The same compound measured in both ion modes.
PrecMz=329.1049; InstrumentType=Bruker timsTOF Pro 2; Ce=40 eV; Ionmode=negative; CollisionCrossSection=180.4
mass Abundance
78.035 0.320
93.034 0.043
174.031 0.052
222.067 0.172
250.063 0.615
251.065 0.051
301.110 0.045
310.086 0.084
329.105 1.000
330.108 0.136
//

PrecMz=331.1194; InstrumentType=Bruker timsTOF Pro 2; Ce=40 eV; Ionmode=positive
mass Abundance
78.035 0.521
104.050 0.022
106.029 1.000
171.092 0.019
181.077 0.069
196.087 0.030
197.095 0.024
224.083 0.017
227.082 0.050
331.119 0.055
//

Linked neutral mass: 330.1122 from 329.1049 as [M-H]-, 330.1121 from 331.1194 as [M+H]+
- Elemental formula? C19H14N4O2
- Annotate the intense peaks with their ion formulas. from the [M+H]+ precursor, 196.087 C12H10N3+, 181.077 C12H9N2+, 106.029 C6H4NO+, 78.035 C5H4N+
- Translate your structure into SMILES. c1ccccc1-n1nc(-c2ccoc2)cc1NC(=O)c1cccnc1
